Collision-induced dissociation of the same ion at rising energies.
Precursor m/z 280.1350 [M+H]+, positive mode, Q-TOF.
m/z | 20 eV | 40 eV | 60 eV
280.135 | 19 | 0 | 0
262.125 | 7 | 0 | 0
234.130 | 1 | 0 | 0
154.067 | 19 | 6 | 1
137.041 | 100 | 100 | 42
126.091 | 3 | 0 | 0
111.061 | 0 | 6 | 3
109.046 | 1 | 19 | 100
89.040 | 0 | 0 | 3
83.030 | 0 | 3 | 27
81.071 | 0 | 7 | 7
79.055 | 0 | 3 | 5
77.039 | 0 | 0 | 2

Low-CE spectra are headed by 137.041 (C8H6FO+); high-CE spectra are headed by 109.046 (C7H6F+).
Question: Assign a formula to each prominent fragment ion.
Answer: 154.067 C8H9FNO+, 137.041 C8H6FO+, 109.046 C7H6F+
Question: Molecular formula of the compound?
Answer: C15H18FNO3
Question: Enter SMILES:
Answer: C(=O)(NC1CCC(C(=O)O)CC1)c1cc(C)ccc1F
